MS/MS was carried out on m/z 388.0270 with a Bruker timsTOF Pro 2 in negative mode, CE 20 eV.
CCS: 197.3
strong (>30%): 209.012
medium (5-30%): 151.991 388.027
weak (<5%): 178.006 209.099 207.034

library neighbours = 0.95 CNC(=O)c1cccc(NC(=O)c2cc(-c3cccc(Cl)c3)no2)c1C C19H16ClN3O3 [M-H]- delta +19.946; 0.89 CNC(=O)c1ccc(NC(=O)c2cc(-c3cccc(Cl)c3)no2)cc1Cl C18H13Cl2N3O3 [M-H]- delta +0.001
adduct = [M-H]-
neutral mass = 389.0334
formula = C18H13Cl2N3O3
smiles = c1ccc(Cl)cc1-c1cc(C(=O)Nc2cc(C(=O)NC)ccc2Cl)on1
